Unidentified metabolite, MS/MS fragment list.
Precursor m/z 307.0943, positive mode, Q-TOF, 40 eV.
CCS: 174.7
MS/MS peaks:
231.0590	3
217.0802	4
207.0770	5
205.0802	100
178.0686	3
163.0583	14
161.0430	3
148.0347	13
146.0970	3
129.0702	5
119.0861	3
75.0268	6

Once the [M+H]+ adduct is accounted for, M = 307.0943 - 1.0073 = 306.0870 Da.
Elemental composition C15H18N2OS2 (+3.2 ppm, RDBE 8), picked from 64 formulas within 10 ppm.
Interpreting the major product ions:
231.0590 C12H11N2OS+, loss of C3H8S
217.0802 C12H13N2S+, loss of C3H6OS
205.0802 C11H13N2S+, loss of C4H6OS
75.0268 C3H7S+, loss of C12H12N2OS
Confirmed: CSCCC(=O)Nc1nc(-c2ccc(C)cc2)c(C)s1 (C15H18N2OS2).
